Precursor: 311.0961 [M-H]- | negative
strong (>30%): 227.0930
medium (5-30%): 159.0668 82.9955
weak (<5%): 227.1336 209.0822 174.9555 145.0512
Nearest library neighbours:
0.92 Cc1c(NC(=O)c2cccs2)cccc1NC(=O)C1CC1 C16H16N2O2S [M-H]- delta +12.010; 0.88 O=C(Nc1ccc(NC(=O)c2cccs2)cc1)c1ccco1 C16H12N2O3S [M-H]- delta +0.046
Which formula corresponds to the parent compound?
C16H16N4OS
What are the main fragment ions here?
227.0930 C12H11N4O-; 159.0668 C8H7N4-; 82.9955 C4H3S-
Can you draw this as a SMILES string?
OC(CNc1ncnc2ncccc12)(c1cccs1)C1CC1
Instrument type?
Orbitrap ID-X
Collision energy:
30% (normalized)
